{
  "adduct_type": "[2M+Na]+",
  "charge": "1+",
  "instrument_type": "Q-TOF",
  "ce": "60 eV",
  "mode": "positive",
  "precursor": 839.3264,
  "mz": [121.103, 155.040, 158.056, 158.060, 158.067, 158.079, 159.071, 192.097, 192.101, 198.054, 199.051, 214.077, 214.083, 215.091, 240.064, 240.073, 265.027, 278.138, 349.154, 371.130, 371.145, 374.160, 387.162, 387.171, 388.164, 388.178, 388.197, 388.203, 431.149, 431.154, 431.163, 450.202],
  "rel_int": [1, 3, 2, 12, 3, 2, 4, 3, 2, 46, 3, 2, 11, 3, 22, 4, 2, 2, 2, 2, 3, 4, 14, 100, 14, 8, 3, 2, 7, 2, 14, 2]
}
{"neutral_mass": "408.1685", "formula": "C23H24N2O5", "fragments": "240.064 C12H11NNaO3+, 198.054 C12H8NO2+, 158.060 C10H8NO+", "smiles": "C1Cc2cc(OC)c(OC)cc2C(CC(=O)O)N1C(=O)c1cn(C)c2ccccc12"}
